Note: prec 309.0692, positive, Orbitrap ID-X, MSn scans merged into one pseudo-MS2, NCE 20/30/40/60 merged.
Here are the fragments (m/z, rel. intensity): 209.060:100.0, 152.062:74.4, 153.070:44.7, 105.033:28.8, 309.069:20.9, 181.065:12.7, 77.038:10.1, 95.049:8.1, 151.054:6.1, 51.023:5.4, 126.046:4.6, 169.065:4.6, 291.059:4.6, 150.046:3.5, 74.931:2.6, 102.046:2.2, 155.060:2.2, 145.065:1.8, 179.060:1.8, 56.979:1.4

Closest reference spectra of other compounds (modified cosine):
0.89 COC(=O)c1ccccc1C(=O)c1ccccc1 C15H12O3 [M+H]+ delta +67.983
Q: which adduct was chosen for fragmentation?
[M+H]+
Candidate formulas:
C17H12N2O2S (-0.1 ppm), C9H13F5N2O2S (+0.4 ppm), C7H16ClF2N4O3P (+0.9 ppm), C15H14FO4P (+1.8 ppm), C13H15ClF2O4 (-2.5 ppm); 36 CHNOPSFCl formulas within 5 ppm
Give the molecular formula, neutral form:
C17H12N2O2S
Which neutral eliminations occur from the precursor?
H2O (water) to 291.059
Any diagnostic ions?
105.033 = benzoyl; 77.038 = phenyl
Proposed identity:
4-benzoyl-N-(1,3-thiazol-2-yl)benzamide
Compound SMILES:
c1ccc(C(=O)c2ccc(C(=O)Nc3nccs3)cc2)cc1
